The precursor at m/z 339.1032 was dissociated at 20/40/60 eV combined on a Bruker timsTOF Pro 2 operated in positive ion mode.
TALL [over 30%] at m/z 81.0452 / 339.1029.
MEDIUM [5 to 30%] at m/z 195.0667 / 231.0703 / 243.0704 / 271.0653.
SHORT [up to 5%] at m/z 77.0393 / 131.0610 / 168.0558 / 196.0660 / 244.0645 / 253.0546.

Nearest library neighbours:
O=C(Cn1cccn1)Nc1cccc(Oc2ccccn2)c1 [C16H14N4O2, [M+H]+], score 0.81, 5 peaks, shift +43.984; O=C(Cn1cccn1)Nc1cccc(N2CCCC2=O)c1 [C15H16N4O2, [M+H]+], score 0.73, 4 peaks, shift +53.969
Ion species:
[M+H]+
Identify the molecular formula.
C16H14N6OS
Formula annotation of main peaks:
271.0653 C13H11N4OS+; 253.0546 C13H9N4S+; 243.0704 C12H11N4S+; 231.0703 C11H11N4S+; 195.0667 C11H7N4+; 81.0452 C4H5N2+
Equivalents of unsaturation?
13
Name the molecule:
N-[4-cyano-3-(methylsulfanyl)-1-phenyl-1H-pyrazol-5-yl]-2-(1H-pyrazol-1-yl)acetamide
Suggested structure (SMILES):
n1cccn1CC(=O)Nc1c(C#N)c(SC)nn1-c1ccccc1
